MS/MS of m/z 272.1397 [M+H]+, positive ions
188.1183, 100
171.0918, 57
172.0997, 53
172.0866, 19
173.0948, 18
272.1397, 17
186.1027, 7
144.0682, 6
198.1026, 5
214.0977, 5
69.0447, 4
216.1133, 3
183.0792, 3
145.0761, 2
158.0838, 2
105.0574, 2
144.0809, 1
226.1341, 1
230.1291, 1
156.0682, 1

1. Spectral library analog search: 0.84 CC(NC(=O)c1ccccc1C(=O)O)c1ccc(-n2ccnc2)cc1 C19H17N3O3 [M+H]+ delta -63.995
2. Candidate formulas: C15H17N3O2 (+1.3 ppm), C10H20F3N3S (-2.1 ppm), C9H23Cl2N5 (-2.3 ppm), C12H18FN3O3 (-2.9 ppm), C7H21N5O4S (+3.7 ppm); 10 CHNOPSFCl formulas within 5 ppm
3. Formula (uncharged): C15H17N3O2
4. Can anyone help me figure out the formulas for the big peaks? 198.1026 C12H12N3+; 188.1183 C11H14N3+; 186.1027 C11H12N3+; 173.0948 C10H11N3+; 172.0997 C11H12N2+; 172.0866 C10H10N3+; 171.0918 C11H11N2+; 144.0682 C9H8N2+
5. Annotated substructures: amide, alcohol, benzene ring, imidazole
6. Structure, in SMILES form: n1ccn(-c2ccc(C(C)NC(=O)C3(O)CC3)cc2)c1
7. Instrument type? Orbitrap ID-X
8. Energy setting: NCE 45%
